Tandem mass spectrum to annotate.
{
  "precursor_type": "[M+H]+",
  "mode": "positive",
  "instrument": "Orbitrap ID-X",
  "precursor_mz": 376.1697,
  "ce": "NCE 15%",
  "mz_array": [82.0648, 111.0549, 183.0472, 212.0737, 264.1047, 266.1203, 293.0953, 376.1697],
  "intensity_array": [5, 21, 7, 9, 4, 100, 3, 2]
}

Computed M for [M+H]+: 376.1697 - 1.0073 = 375.1624
Mass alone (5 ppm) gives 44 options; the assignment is C19H25N3O3S, error +2.0 ppm, RDBE 9.
The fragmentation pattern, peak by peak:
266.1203 C14H20NO2S+, loss of C5H6N2O
212.0737 C10H14NO2S+, loss of C9H12N2O
183.0472 C9H11O2S+, loss of C10H15N3O
111.0549 C5H7N2O+, loss of C14H19NO2S
82.0648 C5H8N+, loss of C14H18N2O3S
Structural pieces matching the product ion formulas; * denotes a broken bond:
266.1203 *C1CCN(S(=O)(=O)c2c(C)cc(C)cc2C)CC1
183.0472 *S(=O)(=O)c1c(C)cc(C)cc1C
111.0549 *Oc1ncc(C)cn1
82.0648 *C1CCN(*)CC1
Pretty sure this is Cc1cnc(OC2CCN(S(=O)(=O)c3c(C)cc(C)cc3C)CC2)nc1 - formula checks out as C19H25N3O3S.
